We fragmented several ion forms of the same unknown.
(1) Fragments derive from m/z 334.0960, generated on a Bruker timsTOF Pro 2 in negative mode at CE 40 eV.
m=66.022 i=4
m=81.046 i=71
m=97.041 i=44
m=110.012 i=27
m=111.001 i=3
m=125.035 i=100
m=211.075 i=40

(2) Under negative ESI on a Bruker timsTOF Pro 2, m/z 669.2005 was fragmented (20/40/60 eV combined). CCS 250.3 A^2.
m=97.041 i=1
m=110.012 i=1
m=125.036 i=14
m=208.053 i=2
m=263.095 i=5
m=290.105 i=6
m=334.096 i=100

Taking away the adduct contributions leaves 335.1033 from 334.0960 as [M-H]-, 335.1039 from 669.2005 as [2M-H]-.
Top-ranked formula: C16H18ClN3O3
What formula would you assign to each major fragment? from the [2M-H]- precursor, 334.096 C16H17ClN3O3-, 125.036 C5H5N2O2-
Structure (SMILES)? CC(C)C(NC(=O)c1cc(C(=O)O)nn1C)c1ccc(Cl)cc1
What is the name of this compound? 5-{[1-(4-chlorophenyl)-2-methylpropyl]carbamoyl}-1-methyl-1H-pyrazole-3-carboxylic acid
